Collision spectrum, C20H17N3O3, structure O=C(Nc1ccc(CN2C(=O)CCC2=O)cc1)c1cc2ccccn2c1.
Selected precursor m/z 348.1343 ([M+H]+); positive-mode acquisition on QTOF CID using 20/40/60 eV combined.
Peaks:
89.0396 ... 51 C7H5+
91.0545 ... 23 C7H7+
116.0502 ... 361 C8H6N+
118.0657 ... 348 C8H8N+
120.0451 ... 22 C7H6NO+
121.0762 ... 32 C7H9N2+
144.0451 ... 999 C9H6NO+
249.1027 ... 419 C16H13N2O+
348.1348 ... 413 C20H18N3O3+
Ion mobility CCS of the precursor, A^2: 267.8
